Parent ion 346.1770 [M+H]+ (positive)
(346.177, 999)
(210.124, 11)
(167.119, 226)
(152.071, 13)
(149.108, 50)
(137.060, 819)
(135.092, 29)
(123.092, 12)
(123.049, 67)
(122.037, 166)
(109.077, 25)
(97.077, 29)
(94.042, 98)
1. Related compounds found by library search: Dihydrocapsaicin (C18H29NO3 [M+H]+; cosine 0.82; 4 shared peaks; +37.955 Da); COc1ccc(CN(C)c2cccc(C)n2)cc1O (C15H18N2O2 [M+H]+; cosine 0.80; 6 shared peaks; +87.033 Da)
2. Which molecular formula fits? C18H23N3O4
3. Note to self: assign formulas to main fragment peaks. 167.119 C9H15N2O+, 149.108 C9H13N2+, 137.060 C8H9O2+
4. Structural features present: amide, phenol, methoxy, benzene ring, pyrazole
5. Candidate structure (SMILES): COc1cc(CNC(=O)C2CCOC2c2cnn(C)c2C)ccc1O
6. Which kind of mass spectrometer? Bruker timsTOF Pro 2
7. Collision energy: 20/40/60 eV combined
8. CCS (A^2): 175.2
